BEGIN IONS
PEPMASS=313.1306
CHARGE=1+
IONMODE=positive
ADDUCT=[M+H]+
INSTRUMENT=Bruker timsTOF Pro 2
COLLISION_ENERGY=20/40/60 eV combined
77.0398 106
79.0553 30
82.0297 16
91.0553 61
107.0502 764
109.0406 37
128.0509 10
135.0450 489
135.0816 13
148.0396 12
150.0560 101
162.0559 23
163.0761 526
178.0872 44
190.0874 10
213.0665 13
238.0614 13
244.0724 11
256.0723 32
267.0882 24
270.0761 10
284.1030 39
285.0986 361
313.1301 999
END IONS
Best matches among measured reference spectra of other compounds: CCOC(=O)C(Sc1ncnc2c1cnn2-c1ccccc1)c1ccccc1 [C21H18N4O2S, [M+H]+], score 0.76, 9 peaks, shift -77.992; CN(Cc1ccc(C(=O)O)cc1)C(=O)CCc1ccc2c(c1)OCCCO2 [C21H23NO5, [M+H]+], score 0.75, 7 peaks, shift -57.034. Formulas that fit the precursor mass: C16H16N4O3 (+3.5 ppm), C12H22ClFN2O4 (-6.1 ppm), C11H14F2N8O (-8.1 ppm), C16H19ClF2N2 (+9.1 ppm); 41 CHNOPSFCl formulas within 10 ppm. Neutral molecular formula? C16H16N4O3. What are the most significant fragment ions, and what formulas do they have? 163.0761 C10H11O2+; 135.0450 C8H7O2+; 107.0502 C7H7O+. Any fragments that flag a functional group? 91.0553 = benzyl/tropylium; 77.0398 = phenyl. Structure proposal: CCOC(=O)c1ccc(CNc2ncnc3onc(C)c23)cc1. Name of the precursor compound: ethyl 4-[({3-methyl-[1,2]oxazolo[5,4-d]pyrimidin-4-yl}amino)methyl]benzoate.
